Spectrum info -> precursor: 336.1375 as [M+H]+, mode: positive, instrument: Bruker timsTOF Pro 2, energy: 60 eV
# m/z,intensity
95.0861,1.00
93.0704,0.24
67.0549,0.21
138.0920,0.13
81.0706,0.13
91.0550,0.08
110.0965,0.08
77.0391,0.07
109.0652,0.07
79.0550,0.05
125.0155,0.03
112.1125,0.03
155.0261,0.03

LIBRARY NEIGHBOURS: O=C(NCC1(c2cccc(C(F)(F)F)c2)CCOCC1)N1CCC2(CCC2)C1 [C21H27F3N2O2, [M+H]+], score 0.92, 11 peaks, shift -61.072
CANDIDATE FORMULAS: C16H21N3O3S (-0.4 ppm), C18H22ClNO3 (+4.2 ppm), C8H17F4N7O3 (-8.0 ppm); 56 CHNOPSFCl formulas within 10 ppm
FORMULA: C18H22ClNO3
DIAGNOSTIC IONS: 125.0155 = chlorobenzyl; 77.0391 = phenyl
GROUPS: carboxylic acid, amide, benzene ring, pyrrolidine, aryl chloride
NAME: 2-(4-chlorophenyl)-2-methyl-4-{octahydrocyclopenta[b]pyrrol-1-yl}-4-oxobutanoic acid
SMILES: CC(CC(=O)N1CCC2CCCC21)(C(=O)O)c1ccc(Cl)cc1
